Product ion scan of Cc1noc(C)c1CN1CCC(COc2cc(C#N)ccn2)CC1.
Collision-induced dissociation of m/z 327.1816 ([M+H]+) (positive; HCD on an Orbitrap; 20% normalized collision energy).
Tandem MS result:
strong (>30%): 207.1492 110.0597 98.0961
medium (5-30%): 327.1814 68.0491
weak (<5%): 70.0647
